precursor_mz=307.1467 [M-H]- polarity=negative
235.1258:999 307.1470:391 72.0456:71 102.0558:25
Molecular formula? C16H21FN2O3. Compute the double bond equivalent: 7. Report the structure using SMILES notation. CN(CCC(=O)O)C(=O)C1CCCN1Cc1ccc(F)cc1. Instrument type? Bruker timsTOF Pro 2. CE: 20/40/60 eV combined. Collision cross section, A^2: 174.8.
